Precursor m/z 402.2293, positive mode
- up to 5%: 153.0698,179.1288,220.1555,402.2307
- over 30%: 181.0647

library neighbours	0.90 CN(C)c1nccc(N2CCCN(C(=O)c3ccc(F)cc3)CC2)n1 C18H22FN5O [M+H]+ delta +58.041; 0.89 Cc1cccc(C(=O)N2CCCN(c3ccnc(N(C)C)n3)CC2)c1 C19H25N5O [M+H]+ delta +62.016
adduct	[M+H]+
neutral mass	401.2216
formula	C24H27N5O
fragments	181.0647 C13H9O+, 153.0698 C12H9+
smiles	CCNc1cc(C)nc(N2CCN(C(=O)c3ccc(-c4ccccc4)cc3)CC2)n1
instrument	Orbitrap ID-X
collision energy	45% (normalized)
